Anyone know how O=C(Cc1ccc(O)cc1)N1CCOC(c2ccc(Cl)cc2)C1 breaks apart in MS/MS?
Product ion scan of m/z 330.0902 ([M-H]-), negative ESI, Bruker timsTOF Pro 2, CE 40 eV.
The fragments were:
strong (>30%): 105.034 [C7H5O-] 111.001 [C6H4Cl-] 141.011 [C7H6ClO-]
medium (5-30%): 77.040 [C6H5-] 107.051 [C7H7O-] 133.030 [C8H5O2-] 134.036 166.043 [C9H9ClN-] 330.091 [C18H17ClNO3-]
weak (<5%): 112.009 [C6H5Cl-] 153.013 [C8H6ClO-]
Collision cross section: 177.4
